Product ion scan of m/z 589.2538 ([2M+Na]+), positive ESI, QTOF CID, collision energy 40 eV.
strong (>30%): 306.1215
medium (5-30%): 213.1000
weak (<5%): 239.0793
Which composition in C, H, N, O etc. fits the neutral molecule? C16H17N3O2. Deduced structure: CC1CC(NC(=O)c2ccc[nH]2)C(=O)N1c1ccccc1. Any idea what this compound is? N-(5-methyl-2-oxo-1-phenylpyrrolidin-3-yl)-1H-pyrrole-2-carboxamide.
